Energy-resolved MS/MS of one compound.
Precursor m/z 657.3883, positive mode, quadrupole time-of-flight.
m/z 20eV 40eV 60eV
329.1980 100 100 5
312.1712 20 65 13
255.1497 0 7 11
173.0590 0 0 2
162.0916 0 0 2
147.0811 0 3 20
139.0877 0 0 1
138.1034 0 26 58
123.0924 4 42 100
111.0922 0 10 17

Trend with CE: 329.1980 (C18H25N4O2+) dominant early, 123.0924 (C7H11N2+) dominant late.
Adduct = [2M+H]+
Fragments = 329.1980 C18H25N4O2+; 312.1712 C18H22N3O2+; 147.0811 C10H11O+; 138.1034 C7H12N3+; 123.0924 C7H11N2+; 111.0922 C6H11N2+
Formula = C18H24N4O2
Smiles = COc1cccc2c1CCC2(N)C(=O)NCc1c(C)nn(C)c1C
